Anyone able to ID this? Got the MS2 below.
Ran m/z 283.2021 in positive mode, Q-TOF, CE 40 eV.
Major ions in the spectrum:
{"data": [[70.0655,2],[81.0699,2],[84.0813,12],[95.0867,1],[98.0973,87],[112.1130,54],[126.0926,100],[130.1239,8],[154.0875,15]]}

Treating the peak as [M+H]+ leaves a neutral of 283.2021 - 1.0073 = 282.1948 Da.
Only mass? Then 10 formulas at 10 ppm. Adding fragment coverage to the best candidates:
C8H26N8OS -0.7 ppm, 58%
C15H26N2O3 +1.7 ppm, 99%
C9H27N6O2P +5.4 ppm, 58%
C8H23FN8O2 +7.2 ppm, 58%
Note: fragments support C15H26N2O3 best. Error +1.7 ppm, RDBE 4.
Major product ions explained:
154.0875 C8H12NO2+, loss of C7H15NO
130.1239 C7H16NO+, loss of C8H11NO2
126.0926 C7H12NO+, loss of C8H15NO2
112.1130 C7H14N+, loss of C8H13NO3
98.0973 C6H12N+, loss of C9H15NO3
84.0813 C5H10N+, loss of C10H17NO3; tetrahydropyridinium (piperidine type)
Candidate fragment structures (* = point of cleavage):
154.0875 *C(=O)CN1CCCCCC1=O
130.1239 *N1CCCCC1CCO
126.0926 *CN1CCCCCC1=O
112.1130 *CCC1CCCCN1*
Final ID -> O=C1CCCCCN1CC(=O)N1CCCCC1CCO | C15H26N2O3
